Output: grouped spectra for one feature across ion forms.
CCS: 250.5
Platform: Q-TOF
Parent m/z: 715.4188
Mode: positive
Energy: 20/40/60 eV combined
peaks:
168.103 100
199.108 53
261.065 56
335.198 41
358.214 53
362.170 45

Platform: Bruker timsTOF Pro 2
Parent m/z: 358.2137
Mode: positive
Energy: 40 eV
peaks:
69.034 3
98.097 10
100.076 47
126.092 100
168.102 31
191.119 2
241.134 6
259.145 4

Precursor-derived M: 357.2058 from 715.4188 as [2M+H]+, 357.2064 from 358.2137 as [M+H]+.
Q: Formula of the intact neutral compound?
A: C20H27N3O3
Q: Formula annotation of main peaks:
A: from the [2M+H]+ precursor, 358.214 C20H28N3O3+; 168.103 C9H14NO2+
Q: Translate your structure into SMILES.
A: CC(CC(=O)Nc1cccc(N2CCCCC2=O)c1)N1CCCCC1=O
